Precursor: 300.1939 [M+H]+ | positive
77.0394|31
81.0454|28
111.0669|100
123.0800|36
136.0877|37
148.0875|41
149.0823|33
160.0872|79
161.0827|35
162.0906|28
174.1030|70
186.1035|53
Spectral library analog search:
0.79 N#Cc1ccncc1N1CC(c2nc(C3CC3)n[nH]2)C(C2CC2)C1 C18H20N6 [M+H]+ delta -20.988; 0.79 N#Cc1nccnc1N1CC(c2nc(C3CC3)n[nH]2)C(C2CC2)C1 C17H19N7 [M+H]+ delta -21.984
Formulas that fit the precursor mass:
C17H24F3N (+1.8 ppm), C15H21N7 (+2.6 ppm), C9H23F2N7O2 (-5.0 ppm), C14H25N3O4 (+7.1 ppm), C14H28F3NS (-9.5 ppm); 15 CHNOPSFCl formulas within 10 ppm
Anyone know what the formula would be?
C15H21N7
Product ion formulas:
174.1030 C10H12N3+, 160.0872 C9H10N3+, 111.0669 C4H7N4+
From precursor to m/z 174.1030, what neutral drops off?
C5H10N4
Tentative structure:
C1(C2CN(c3ncnn3C)CC2c2nc(C3CC3)n[nH]2)CC1
Instrument:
Bruker timsTOF Pro 2
Which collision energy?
60 eV
Collision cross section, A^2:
168.4
